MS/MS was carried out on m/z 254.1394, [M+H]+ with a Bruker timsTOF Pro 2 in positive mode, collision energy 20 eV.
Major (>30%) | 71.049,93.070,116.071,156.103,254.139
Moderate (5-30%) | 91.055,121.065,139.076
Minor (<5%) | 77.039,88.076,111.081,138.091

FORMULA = C13H19NO4
SMILES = C1CCOC1C(=O)NC1CC2CC(C(=O)O)CC21
